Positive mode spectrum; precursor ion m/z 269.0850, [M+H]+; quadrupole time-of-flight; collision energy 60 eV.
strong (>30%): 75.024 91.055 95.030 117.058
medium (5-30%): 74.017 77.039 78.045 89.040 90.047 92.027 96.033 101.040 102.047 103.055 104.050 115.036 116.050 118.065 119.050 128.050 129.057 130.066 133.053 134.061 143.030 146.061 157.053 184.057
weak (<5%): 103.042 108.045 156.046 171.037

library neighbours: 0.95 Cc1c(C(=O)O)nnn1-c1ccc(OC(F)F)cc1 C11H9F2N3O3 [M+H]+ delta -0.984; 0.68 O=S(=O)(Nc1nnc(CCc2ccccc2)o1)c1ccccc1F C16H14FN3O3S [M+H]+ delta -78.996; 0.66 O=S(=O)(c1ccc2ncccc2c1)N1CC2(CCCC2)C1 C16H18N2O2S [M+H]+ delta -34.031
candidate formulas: C11H10F2N4O2 (+2.0 ppm), C6H11ClF2N8 (+5.2 ppm), C14H17FS2 (+8.0 ppm); 25 CHNOPSFCl formulas within 10 ppm
formula: C11H10F2N4O2
precursor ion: C11H11F2N4O2+
fragments: 143.030 C7H5F2O+; 115.036 C6H5F2+
groups: amide, benzene ring
smiles: Cc1c(C(N)=O)nnn1-c1ccc(OC(F)F)cc1
name: 1-[4-(difluoromethoxy)phenyl]-5-methyl-1H-1,2,3-triazole-4-carboxamide
